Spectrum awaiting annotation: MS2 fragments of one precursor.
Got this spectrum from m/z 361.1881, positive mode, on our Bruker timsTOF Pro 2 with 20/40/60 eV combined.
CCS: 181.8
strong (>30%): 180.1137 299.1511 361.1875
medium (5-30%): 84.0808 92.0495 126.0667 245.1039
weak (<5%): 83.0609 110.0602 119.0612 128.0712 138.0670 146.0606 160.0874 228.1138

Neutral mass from [M+H]+: 361.1881 - 1.0073 = 360.1808 Da.
The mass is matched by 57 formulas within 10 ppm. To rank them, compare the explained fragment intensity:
C11H24N10O2S +1.1 ppm, 100%
C18H24N4O4 +3.0 ppm, 100%
C16H21FN8O -3.9 ppm, 100%
C16H29N2O5P -1.6 ppm, 99%
C18H24F4N2O -4.6 ppm, 99%
Result: C18H24N4O4 (+3.0 ppm, RDBE 9). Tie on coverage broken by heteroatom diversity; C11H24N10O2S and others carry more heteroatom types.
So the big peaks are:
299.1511 C16H19N4O2+, loss of C2H6O2
245.1039 C12H13N4O2+, loss of C6H12O2
180.1137 C9H14N3O+, loss of C9H11NO3
160.0874 C9H10N3+, loss of C9H15NO4
126.0667 C5H8N3O+, loss of C13H17NO3
92.0495 C6H6N+, loss of C12H19N3O4
84.0808 C5H10N+, loss of C13H15N3O4; tetrahydropyridinium (piperidine type)
Assign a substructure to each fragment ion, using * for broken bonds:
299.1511 *C1CCN(C(=O)C2=NN(c3ccccc3)C(=O)C(C)N2)CC1
92.0495 *N(*)c1ccccc1
84.0808 *C1CCN(*)CC1
Formula C18H24N4O4 - structure CC1NC(C(=O)N2CCC(OCCO)CC2)=NN(c2ccccc2)C1=O.
